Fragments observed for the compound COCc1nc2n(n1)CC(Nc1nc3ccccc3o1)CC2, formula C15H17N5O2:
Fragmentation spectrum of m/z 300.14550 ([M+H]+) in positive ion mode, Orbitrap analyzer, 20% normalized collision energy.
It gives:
134.07113:91 152.08170:7 268.11906:100 300.14538:42
